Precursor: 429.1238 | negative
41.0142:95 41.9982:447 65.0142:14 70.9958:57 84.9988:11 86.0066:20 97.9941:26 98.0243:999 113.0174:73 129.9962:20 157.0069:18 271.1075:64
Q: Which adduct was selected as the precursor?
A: [M-H]-
Q: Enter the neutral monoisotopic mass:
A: 430.1311
Q: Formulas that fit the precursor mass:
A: C20H22N4O5S (0.0 ppm), C25H22ClF3O (-0.1 ppm), C18H24F2N4O2S2 (+0.5 ppm), C13H27F4N2O5PS (-0.9 ppm); 118 CHNOPSFCl formulas within 5 ppm
Q: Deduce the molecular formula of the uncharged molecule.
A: C20H22N4O5S
Q: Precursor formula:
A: C20H21N4O5S-
Q: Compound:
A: EiM08-26631
Q: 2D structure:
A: COc1ccc2[nH]cc(CCNC(=O)c3sc(NC(=O)CCC(=O)O)nc3C)c2c1
Q: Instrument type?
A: Orbitrap ID-X, MSn scans merged into one pseudo-MS2
Q: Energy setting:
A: stepped or merged NCE 15/20/40/60
